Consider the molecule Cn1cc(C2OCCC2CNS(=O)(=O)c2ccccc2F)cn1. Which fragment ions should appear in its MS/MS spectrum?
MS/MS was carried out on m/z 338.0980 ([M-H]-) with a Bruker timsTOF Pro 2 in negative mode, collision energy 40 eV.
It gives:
major, over 30%: 141.0013 [C6H5O2S-],174.0024
moderate, 5 to 30%: 77.0388 [C6H5-],77.9645 [NO2S-],92.0507 [C6H6N-],95.0294 [C6H4F-],105.0452 [C6H5N2-],110.0402,121.0765 [C7H9N2-],153.9967 [C6H4NO2S-],156.0815,158.9916 [C6H4FO2S-],261.0704 [C13H13N2O2S-],293.1046
minor, up to 5%: 93.0335,111.0244
